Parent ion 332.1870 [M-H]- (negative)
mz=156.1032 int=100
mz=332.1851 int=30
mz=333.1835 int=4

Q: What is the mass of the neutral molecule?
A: 333.1940
Q: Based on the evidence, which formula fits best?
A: C19H27NO4
Q: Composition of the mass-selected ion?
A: C19H26NO4-
Q: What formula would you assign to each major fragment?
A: 156.1032 C8H14NO2-
Q: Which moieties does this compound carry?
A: carboxylic acid; amide; benzene ring; piperidine
Q: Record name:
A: 3-(1-{2-[2-(propan-2-yloxy)phenyl]acetyl}piperidin-3-yl)propanoic acid
Q: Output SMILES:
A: CC(C)Oc1ccccc1CC(=O)N1CCCC(CCC(=O)O)C1
Q: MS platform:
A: Bruker timsTOF Pro 2
Q: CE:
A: 20 eV
Q: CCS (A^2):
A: 188.4
